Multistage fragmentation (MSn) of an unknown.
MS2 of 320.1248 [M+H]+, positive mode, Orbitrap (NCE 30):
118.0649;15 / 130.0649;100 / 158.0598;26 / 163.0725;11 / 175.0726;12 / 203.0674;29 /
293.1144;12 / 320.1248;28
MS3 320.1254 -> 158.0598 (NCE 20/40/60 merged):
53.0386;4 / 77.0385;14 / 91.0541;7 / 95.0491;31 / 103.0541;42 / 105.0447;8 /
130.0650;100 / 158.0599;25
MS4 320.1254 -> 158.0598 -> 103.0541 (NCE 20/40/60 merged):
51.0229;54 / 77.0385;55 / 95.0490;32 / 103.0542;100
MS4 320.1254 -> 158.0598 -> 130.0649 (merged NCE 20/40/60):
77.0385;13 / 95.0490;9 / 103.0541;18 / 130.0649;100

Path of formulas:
C16H14N7O+ -(C6H6N6)-> C10H8NO+ -(C2HNO)-> C8H7+
C16H14N7O+ -(C6H6N6)-> C10H8NO+ -(CO)-> C9H8N+
What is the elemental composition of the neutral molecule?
C16H13N7O
In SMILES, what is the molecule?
n1(CC(=O)Nc2cc(-n3cncn3)ncn2)ccc2ccccc21
